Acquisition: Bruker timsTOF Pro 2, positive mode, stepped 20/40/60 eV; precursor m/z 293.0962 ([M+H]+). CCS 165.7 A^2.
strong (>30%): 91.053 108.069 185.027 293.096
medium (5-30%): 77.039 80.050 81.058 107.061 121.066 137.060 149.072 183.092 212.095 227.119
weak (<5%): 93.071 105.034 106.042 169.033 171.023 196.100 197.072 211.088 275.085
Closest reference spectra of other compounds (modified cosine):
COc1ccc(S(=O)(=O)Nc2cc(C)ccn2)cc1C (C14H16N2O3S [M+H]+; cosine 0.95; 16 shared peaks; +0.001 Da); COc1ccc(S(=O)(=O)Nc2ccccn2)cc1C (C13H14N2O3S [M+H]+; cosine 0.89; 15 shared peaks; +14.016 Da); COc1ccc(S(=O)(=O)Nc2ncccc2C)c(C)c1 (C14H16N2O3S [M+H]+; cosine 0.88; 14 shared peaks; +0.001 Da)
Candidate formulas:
C6H18ClFN6O2S (+1.6 ppm), C9H11F3N6O2 (-2.2 ppm), C14H16N2O3S (+2.6 ppm), C15H9FN6 (+5.7 ppm), C10H16N2O8 (-6.0 ppm); 46 CHNOPSFCl formulas within 10 ppm
Formula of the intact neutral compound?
C14H16N2O3S
Major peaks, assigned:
185.027 C8H9O3S+; 108.069 C6H8N2+; 91.053 C7H7+
What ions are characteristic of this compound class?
77.039 = phenyl
Canonical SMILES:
N(c1ncccc1C)S(=O)(=O)c1ccc(OC)c(C)c1
